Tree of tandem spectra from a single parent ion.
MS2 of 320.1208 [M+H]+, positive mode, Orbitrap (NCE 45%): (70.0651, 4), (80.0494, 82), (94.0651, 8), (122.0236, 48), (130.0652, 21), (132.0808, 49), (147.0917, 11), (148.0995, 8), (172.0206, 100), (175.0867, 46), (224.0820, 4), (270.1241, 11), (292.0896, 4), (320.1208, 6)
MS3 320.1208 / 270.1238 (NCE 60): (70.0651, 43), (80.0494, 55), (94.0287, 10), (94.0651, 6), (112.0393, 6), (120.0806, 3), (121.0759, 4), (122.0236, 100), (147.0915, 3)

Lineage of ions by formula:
C16H16F2N3O2+, minus CF2 gives C15H16N3O2+
FORMULA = C16H15F2N3O2
SMILES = O=C(c1ccc(OC(F)F)nc1)N1CCCC1c1ccncc1
